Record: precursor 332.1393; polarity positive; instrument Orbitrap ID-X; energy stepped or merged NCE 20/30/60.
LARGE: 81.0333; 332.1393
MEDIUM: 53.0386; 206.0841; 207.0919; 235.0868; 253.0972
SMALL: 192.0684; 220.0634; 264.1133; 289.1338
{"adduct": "[M+H]+", "neutral_mass": "331.1321", "precursor_ion": "C20H18N3O2+", "formula": "C20H17N3O2", "rdbe": "14", "groups": "amide; benzene ring; pyridine; furan; imidazole", "smiles": "O=C(NCc1ccco1)c1nc2ccccn2c1-c1ccc(C)cc1", "name": "N-[(FURAN-2-YL)METHYL]-3-(4-METHYLPHENYL)IMIDAZO[1,2-A]PYRIDINE-2-CARBOXAMIDE"}
